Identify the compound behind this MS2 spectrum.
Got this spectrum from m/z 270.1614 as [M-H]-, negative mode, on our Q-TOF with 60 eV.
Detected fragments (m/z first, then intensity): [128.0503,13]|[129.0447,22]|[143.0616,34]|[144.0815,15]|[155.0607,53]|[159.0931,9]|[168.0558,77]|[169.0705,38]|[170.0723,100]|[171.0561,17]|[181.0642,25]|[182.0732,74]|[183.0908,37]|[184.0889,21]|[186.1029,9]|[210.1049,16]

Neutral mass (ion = [M-H]-): 270.1614 + 1.0073 = 271.1687 Da.
With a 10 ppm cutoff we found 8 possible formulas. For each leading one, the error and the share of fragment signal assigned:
C16H21N3O +0.8 ppm, 93%
C14H26NO2P -5.3 ppm, 50%
C15H26ClNO -6.0 ppm, 50%
C9H18FN9 +6.5 ppm, 81%
On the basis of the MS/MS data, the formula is C16H21N3O (+0.8 ppm; 8 rings and double bonds).
Subformula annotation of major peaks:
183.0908 C12H11N2-, loss of C4H9NO
182.0732 C11H8N3-, loss of C5H12O
170.0723 C10H8N3-, loss of C6H12O
168.0558 C10H6N3-, loss of C6H14O
155.0607 C10H7N2-, loss of C6H13NO
Matched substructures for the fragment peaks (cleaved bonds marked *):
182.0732 *c1ccc2ncnc(NC3(*)CC3)c2c1
Everything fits C1CC1(Nc1ncnc2ccc(C(C)C)cc12)C(C)O, a C16H21N3O molecule.
